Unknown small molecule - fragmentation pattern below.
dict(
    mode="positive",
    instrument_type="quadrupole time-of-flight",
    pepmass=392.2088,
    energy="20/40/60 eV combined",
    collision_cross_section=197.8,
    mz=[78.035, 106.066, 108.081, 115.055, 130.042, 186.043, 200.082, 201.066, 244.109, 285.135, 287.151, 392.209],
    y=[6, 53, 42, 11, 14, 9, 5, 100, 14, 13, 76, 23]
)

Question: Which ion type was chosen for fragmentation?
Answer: [M+H]+
Question: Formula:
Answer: C22H25N5O2
Question: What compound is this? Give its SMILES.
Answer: COc1ccccc1-c1cc(C(=O)N2CCN(C(C)c3cccnc3)CC2)[nH]n1
